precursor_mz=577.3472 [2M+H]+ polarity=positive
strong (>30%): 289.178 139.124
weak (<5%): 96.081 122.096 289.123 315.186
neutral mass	288.1699
formula	C14H20N6O
fragments	289.178 C14H21N6O+; 139.124 C8H15N2+
smiles	Cn1ccn2c(CN3CC4CCCC4(N)C3)nnc2c1=O
name	3-({3a-amino-octahydrocyclopenta[c]pyrrol-2-yl}methyl)-7-methyl-7H,8H-[1,2,4]triazolo[4,3-a]pyrazin-8-one
instrument	Bruker timsTOF Pro 2
collision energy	40 eV
ccs	226.9
